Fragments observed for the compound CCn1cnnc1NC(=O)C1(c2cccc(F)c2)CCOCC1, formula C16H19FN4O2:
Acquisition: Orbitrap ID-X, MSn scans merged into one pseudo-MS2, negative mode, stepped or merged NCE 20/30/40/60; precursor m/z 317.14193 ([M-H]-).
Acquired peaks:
- S (30-100%): 135.06160 [C9H8F-] 175.05637 [C11H8FO-] 177.07164 [C11H10FO-] 179.08718 317.14129 [C16H18FN4O2-]
- M (5-30%): 41.00312 [C2HO-] 75.02395 [C6H3-] 91.01895 [C6H3O-] 95.03026 [C6H4F-] 101.03971 [C8H5-] 111.02518 119.03033 [C8H4F-] 121.04584 [C8H6F-] 137.04082 [C8H6FO-] 145.04590 [C10H6F-] 148.03297 [C9H5FO-] 149.04076 [C9H6FO-] 159.06136 [C11H8F-]
- W (0-5%): 65.03954 [C5H5-] 115.05542 [C9H7-]
